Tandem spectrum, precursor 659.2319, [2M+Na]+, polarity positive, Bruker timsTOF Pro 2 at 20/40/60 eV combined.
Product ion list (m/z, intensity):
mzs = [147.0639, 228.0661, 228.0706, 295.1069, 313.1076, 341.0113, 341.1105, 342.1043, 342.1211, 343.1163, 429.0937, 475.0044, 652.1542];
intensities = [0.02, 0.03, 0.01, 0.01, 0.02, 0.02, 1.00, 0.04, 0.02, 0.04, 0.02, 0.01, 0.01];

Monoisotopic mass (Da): 318.1216. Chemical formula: C16H18N2O5. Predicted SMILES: O=C(NC1CCOC1C(=O)O)c1cccc(N2CCCC2=O)c1.
